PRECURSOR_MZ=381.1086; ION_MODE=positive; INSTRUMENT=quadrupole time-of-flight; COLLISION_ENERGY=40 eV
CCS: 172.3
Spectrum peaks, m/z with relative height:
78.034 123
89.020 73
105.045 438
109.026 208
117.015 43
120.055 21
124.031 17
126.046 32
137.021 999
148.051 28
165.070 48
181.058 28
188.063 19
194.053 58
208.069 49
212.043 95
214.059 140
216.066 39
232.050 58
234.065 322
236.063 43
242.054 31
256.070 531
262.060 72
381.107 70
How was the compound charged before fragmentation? [M+H]+. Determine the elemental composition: C16H12F4N6O. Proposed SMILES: Fc1cnc(N2CCC(c3nc(-c4ccccn4)no3)(C(F)(F)F)C2)cn1.
